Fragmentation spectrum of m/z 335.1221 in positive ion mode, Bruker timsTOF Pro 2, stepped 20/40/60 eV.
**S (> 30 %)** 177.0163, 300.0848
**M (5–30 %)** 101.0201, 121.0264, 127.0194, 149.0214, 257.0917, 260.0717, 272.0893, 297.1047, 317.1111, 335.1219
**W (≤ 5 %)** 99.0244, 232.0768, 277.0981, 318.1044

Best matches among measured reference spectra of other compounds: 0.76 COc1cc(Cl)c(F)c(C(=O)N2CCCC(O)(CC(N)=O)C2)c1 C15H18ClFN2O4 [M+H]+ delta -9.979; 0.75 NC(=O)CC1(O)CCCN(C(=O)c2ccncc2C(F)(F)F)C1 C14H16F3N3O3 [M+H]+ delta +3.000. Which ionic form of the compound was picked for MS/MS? [M+H]+. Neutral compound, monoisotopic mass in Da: 334.1140. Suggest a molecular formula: C14H17F3N2O4. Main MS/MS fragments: 300.0848 C14H13F3NO3+; 297.1047 C14H15F2N2O3+; 177.0163 C7H4F3O2+. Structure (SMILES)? Cc1cc(C(=O)N2CCCC(O)(CC(N)=O)C2)c(C(F)(F)F)o1.
